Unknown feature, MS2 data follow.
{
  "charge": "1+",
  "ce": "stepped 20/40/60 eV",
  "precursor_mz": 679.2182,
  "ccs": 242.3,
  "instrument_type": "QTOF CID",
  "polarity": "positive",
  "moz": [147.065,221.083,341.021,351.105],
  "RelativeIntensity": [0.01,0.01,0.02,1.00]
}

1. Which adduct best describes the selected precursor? [2M+Na]+
2. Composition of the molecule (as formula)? C14H15F3N4O2
3. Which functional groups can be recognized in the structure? urea, benzene ring, trifluoromethyl
4. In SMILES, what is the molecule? Cc1nc(CNC(=O)NCc2ccccc2CC(F)(F)F)no1
